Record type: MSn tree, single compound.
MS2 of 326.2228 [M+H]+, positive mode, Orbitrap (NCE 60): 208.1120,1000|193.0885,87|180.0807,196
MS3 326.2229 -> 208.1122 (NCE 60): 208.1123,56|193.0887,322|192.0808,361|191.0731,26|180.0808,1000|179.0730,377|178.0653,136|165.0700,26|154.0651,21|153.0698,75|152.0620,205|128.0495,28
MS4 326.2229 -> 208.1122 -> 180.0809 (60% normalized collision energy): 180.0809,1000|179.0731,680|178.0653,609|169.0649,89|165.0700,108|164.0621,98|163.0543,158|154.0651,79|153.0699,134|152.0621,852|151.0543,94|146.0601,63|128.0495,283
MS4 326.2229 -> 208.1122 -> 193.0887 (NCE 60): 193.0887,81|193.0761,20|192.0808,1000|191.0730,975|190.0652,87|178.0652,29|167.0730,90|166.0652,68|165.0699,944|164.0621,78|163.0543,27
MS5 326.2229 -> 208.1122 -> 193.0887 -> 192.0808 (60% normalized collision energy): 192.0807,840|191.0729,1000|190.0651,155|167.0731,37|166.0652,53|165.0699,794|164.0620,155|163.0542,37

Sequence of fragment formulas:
C20H28N3O+ -(C5H14N2O)-> C15H14N+ -(C2H4)-> C13H10N+
C20H28N3O+ -(C5H14N2O)-> C15H14N+ -(CH3)-> C14H11N+ -(H)-> C14H10N+
Formula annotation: C20H27N3O. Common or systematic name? 1-[(2-{[(9-ethyl-9H-carbazol-3-yl)methyl]amino}ethyl)amino]propan-2-ol. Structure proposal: CCn1c2ccccc2c2cc(CNCCNCC(C)O)ccc21.
